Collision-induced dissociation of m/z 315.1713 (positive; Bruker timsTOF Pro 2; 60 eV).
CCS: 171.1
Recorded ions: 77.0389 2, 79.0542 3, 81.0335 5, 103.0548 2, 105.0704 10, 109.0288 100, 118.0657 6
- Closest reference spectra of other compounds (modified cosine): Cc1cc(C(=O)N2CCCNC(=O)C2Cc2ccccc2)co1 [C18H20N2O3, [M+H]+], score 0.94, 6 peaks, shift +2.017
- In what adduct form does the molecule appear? [M+H]+
- Which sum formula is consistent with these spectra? C18H22N2O3
- Which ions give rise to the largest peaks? 118.0657 C8H8N+, 109.0288 C6H5O2+, 105.0704 C8H9+, 81.0335 C5H5O+
- Proposed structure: Cc1ccoc1C(=O)NCc1ccccc1CN1CCOCC1
